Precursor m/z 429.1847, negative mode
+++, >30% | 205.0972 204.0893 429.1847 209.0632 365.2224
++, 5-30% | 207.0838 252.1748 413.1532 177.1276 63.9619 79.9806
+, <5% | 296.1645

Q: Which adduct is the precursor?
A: [M-H]-
Q: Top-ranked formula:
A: C23H30N2O4S
Q: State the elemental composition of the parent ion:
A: C23H29N2O4S-
Q: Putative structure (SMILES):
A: c1(C)cc(C(C)(C)C)cc(S(=O)(=O)Nc2ccc(C(=O)N3CCOCC3)cc2)c1C
Q: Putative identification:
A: 5-tert-butyl-2,3-dimethyl-N-[4-(4-morpholinylcarbonyl)phenyl]benzenesulfonamide
Q: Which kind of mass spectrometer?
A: Orbitrap ID-X
Q: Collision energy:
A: 60% (normalized)
